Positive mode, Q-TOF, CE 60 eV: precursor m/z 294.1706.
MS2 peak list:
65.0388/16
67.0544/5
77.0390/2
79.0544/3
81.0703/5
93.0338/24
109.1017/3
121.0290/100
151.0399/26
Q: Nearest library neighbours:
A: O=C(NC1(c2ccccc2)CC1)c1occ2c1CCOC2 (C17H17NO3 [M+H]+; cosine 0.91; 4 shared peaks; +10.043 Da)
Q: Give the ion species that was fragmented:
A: [M+H]+
Q: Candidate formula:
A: C16H23NO4
Q: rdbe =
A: 6
Q: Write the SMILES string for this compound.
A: CC1(C)CC(NC(=O)c2occ3c2CCOC3)C(C)(C)O1
